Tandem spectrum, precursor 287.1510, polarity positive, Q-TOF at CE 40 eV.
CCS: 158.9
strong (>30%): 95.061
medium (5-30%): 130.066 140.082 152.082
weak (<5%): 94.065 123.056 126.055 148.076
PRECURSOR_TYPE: [M+H]+. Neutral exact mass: 286.1430. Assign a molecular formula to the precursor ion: C15H19N4O2+. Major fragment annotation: 152.082 C7H10N3O+, 148.076 C9H10NO+, 140.082 C6H10N3O+, 130.066 C9H8N+, 95.061 C5H7N2+. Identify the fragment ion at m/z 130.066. C9H8N+. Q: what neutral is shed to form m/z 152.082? C8H9NO. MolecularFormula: C15H18N4O2. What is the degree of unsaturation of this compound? 9. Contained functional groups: amide; benzene ring; pyrazole. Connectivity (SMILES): CC(C(=O)NCCC(=O)Nc1ccccc1)n1cccn1.
